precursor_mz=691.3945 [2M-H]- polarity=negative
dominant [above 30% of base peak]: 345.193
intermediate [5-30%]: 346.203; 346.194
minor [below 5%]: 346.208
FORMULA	C18H26N4O3
INSTRUMENT	Bruker timsTOF Pro 2
COLLISION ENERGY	stepped 20/40/60 eV
CCS	278.8
